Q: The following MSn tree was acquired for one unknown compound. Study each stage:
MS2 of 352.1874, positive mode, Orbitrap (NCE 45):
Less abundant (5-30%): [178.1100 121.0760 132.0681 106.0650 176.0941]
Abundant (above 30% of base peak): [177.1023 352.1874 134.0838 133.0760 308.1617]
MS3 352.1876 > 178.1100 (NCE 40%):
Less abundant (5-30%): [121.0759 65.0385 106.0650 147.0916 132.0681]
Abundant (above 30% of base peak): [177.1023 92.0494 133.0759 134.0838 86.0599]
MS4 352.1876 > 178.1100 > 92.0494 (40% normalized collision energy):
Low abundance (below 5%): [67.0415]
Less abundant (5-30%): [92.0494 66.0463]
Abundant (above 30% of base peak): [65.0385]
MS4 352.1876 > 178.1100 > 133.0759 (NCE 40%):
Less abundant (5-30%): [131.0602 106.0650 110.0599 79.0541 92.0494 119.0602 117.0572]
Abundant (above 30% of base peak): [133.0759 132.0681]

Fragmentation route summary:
C18H22N7O+ -(C8H8N5)-> C10H14N2O+ -(C4H8NO)-> C6H6N+
C18H22N7O+ -(C8H8N5)-> C10H14N2O+ -(C2H5O)-> C8H9N2+
PRECURSOR_TYPE:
[M+H]+
State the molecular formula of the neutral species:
C18H21N7O
Inferred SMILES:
Cc1cnn(-c2cc(NCc3ccnc(N4CCOCC4)c3)ncn2)c1
